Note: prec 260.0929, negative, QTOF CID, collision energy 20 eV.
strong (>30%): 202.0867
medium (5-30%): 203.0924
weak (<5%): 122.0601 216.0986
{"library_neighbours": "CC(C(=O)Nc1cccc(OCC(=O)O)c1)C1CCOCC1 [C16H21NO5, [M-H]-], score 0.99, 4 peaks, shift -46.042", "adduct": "[M-H]-", "formula": "C14H15NO4", "fragments": "202.0867 C12H12NO2-", "smiles": "C(Oc1cccc(NC(=O)C2CC=CC2)c1)C(=O)O", "name": "2-[3-(cyclopent-3-ene-1-amido)phenoxy]acetic acid"}
